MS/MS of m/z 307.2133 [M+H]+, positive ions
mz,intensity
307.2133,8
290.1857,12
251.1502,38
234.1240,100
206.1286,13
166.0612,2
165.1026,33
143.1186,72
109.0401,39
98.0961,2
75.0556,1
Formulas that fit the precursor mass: C16H26N4O2 (+1.5 ppm), C14H31N2O3P (-3.9 ppm), C11H27ClN8 (+4.3 ppm), C13H30N4O2S (-9.5 ppm); 11 CHNOPSFCl formulas within 10 ppm. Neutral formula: C16H26N4O2. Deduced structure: Cc1c(C(=O)N(CC(N)=O)C2CCCC2)cnn1C(C)(C)C. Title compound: 2-[1-(1-tert-butyl-5-methyl-1H-pyrazol-4-yl)-N-cyclopentylformamido]acetamide. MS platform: Bruker timsTOF Pro 2. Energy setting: 20 eV. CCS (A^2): 177.3.
